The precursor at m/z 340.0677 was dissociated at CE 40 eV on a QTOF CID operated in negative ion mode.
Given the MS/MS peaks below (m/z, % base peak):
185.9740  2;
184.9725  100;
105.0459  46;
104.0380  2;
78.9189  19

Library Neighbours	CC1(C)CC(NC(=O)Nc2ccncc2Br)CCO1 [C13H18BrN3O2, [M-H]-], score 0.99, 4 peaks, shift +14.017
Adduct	[M-H]-
Formula	C14H20BrN3O2
Precursor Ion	C14H19BrN3O2-
Diagnostic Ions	78.9189 = bromide
Smiles	Cc1nccc(NC(=O)NCC2(C)CCCCO2)c1Br
